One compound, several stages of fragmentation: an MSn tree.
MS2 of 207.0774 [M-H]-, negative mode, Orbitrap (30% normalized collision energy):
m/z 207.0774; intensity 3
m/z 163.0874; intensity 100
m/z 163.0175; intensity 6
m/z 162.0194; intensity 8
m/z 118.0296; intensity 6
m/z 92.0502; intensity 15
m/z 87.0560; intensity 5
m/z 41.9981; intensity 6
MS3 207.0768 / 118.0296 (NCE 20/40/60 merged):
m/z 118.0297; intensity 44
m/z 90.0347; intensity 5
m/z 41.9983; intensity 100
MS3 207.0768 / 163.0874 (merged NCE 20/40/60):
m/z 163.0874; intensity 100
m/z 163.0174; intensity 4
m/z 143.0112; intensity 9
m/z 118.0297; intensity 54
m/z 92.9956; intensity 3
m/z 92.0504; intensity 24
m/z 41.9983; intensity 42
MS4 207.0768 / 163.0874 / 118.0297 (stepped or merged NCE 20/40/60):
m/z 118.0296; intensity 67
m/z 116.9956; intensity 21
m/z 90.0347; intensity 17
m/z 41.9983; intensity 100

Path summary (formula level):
C10H11N2O3-, minus C3H7NO2 gives C7H4NO-
C10H11N2O3-, minus CO2 gives C9H11N2O-, minus C2H7N gives C7H4NO-
- Which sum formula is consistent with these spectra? C10H12N2O3
- Which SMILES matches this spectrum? CN(C)C(=O)Nc1cccc(C(=O)O)c1
- Compound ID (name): 3-[(dimethylcarbamoyl)amino]benzoic acid
